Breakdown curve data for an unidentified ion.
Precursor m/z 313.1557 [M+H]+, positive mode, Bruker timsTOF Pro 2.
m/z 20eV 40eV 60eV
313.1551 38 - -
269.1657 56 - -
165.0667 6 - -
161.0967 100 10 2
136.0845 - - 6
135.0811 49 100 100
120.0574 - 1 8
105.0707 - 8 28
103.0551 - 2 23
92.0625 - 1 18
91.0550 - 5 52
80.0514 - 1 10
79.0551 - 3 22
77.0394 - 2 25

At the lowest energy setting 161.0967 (C11H13O+) is the base peak; at the highest, 135.0811 (C9H11O+) is.
Key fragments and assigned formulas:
269.1657 C17H21N2O+; 161.0967 C11H13O+; 135.0811 C9H11O+; 105.0707 C8H9+; 103.0551 C8H7+; 92.0625 C7H8+; 91.0550 C7H7+; 79.0551 C6H7+
Write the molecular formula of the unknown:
C18H20N2O3
Structural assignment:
COc1ccc2c(c1)CCCN(C(C(=O)O)c1cccnc1)C2
